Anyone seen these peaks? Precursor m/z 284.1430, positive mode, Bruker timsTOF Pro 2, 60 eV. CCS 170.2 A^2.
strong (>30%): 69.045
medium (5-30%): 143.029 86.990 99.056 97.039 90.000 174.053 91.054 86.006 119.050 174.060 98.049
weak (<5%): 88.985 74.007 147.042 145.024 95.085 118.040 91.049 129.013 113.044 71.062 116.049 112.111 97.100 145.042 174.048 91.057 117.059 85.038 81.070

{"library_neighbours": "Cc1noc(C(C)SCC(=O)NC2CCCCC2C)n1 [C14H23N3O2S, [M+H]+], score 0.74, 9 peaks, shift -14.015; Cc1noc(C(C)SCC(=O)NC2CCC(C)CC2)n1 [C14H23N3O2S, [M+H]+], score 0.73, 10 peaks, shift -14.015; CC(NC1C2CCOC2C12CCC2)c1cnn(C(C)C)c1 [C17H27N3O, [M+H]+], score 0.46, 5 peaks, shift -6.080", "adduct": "[M+H]+", "formula": "C13H21N3O2S", "fragments": "143.029 C5H7N2OS+; 99.056 C4H7N2O+; 97.039 C4H5N2O+; 86.990 C3H3OS+; 69.045 C3H5N2+", "rdbe": "5", "groups": "amide; thioether", "smiles": "Cc1noc(CSCC(=O)NC2CCC(C)CC2)n1"}
